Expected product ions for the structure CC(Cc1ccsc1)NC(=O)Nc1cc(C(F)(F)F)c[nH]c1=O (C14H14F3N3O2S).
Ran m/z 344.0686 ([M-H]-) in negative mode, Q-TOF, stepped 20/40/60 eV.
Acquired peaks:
High	157.022, 177.028, 203.008
Mid	183.002
Low	135.000, 344.069
